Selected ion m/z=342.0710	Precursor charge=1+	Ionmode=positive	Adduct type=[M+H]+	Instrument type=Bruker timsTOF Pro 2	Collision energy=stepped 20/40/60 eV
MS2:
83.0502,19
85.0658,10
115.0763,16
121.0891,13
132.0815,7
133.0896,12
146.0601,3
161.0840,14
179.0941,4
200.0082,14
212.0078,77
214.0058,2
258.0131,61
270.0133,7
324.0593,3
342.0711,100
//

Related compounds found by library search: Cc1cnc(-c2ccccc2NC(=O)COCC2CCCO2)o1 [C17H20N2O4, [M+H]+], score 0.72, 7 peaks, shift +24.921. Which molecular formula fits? C15H20BrNO3. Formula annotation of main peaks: 258.0131 C10H13BrNO2+; 212.0078 C9H11BrN+; 200.0082 C8H11BrN+; 161.0840 C10H11NO+; 133.0896 C9H11N+; 121.0891 C8H11N+; 115.0763 C6H11O2+; 83.0502 C5H7O+. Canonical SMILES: Cc1cc(NC(=O)COCC2CCOC2)cc(C)c1Br. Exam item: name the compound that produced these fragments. N-(4-bromo-3,5-dimethylphenyl)-2-[(oxolan-3-yl)methoxy]acetamide.
